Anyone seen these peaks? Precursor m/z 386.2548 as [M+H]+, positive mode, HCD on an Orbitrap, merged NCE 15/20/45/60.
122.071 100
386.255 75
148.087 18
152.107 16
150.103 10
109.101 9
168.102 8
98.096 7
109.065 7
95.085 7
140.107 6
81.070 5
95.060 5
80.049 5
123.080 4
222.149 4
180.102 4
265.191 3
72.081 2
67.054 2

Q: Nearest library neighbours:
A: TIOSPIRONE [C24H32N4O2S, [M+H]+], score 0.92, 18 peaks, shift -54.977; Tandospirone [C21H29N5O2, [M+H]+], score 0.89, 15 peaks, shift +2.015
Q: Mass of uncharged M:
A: 385.2478
Q: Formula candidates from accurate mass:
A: C17H36FNO7 (-0.1 ppm), C21H31N5O2 (-0.7 ppm), C18H35ClF3N3 (+0.9 ppm), C20H35NO6 (+2.8 ppm), C18H37F2NO3S (+3.4 ppm); 16 CHNOPSFCl formulas within 5 ppm
Q: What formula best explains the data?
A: C21H31N5O2
Q: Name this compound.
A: buspirone
Q: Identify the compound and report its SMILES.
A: O=C1CC2(CCCC2)CC(=O)N1CCCCN1CCN(c2ncccn2)CC1
